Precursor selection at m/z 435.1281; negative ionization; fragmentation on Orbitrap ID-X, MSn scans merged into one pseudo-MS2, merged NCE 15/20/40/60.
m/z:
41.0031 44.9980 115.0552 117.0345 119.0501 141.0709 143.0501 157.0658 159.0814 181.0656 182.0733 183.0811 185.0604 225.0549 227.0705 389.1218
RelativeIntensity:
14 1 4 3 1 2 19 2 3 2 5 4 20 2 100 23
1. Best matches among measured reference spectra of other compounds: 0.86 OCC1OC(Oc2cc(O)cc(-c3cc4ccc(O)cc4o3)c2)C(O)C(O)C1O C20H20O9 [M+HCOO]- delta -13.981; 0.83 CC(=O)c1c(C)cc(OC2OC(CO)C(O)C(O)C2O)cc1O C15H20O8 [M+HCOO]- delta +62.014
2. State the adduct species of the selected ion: [M+HCOO]-
3. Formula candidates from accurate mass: C9H24ClFN10S2 (-0.1 ppm), C14H20F2N6O3S (+3.4 ppm), C20H22O8 (-4.0 ppm); 72 CHNOPSFCl formulas within 5 ppm
4. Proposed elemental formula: C20H22O8
5. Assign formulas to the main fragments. 389.1218 C20H21O8-; 227.0705 C14H11O3-; 143.0501 C10H7O-
6. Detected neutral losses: CH2O2 (formic acid from the adduct) to 389.1218
7. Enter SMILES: OCC1OC(Oc2cc(O)cc(C=Cc3ccc(O)cc3)c2)C(O)C(O)C1O
8. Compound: Resveratrol 3-Glucoside
